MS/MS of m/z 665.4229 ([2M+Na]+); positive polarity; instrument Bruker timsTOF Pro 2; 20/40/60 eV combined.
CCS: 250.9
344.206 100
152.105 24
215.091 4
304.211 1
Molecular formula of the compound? C16H27N5O2. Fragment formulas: 344.206 C16H27N5NaO2+, 215.091 C9H12N4NaO+, 152.105 C7H15NNaO+. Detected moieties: alcohol, urea, pyrrolidine, pyrimidine. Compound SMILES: Cc1cc(CNC(=O)N2CCCC2C(C)(C)O)nc(N(C)C)n1.
